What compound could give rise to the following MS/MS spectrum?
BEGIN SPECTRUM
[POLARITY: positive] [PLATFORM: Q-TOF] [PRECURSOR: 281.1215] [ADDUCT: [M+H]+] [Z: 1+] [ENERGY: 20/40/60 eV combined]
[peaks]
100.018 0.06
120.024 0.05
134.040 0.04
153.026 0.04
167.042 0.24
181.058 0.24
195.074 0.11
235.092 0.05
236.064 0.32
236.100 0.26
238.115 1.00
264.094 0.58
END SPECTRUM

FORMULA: C13H14F2N4O
GROUPS: aniline nitrogen, nitrile, urea, benzene ring, aryl fluoride
SMILES: N#Cc1cc(F)c(N2CCCN(C(N)=O)CC2)c(F)c1
